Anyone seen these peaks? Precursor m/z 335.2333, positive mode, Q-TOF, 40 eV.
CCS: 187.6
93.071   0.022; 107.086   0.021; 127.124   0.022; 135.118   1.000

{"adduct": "[M+H]+", "formula": "C19H30N2O3", "smiles": "CCC(C(=O)O)N1CCN(C(=O)C23CC4CC(CC(C4)C2)C3)CC1"}
